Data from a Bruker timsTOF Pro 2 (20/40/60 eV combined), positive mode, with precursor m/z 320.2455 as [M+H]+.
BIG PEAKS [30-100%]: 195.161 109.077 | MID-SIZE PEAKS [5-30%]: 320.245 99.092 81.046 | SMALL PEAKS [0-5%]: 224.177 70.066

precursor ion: C17H30N5O+
fragments: 224.177 C12H22N3O+; 195.161 C10H19N4+; 109.077 C6H9N2+; 99.092 C5H11N2+; 81.046 C4H5N2+
formula: C17H29N5O
smiles: n1ccn(CC)c1CN1CCN(C(=O)NC2CCCCC2)CC1
